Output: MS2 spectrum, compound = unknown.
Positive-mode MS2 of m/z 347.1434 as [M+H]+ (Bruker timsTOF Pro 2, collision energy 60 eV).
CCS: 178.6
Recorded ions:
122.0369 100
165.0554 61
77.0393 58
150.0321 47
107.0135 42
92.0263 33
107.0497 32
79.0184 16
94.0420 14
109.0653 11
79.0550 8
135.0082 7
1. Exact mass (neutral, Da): 346.1351
2. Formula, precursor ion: C18H23N2O3S+
3. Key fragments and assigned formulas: 165.0554 C9H9O3+, 122.0369 C7H6O2+, 77.0393 C6H5+
4. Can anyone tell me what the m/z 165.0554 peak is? C9H9O3+
5. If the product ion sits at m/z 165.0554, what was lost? C9H14N2S
6. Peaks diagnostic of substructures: 77.0393 = phenyl
7. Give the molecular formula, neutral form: C18H22N2O3S
8. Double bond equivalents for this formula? 9
9. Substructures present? amide; methoxy; benzene ring; piperidine; thiazole
10. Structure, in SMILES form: COc1ccc(OC)c(C(=O)N2CCC(c3nc(C)cs3)CC2)c1
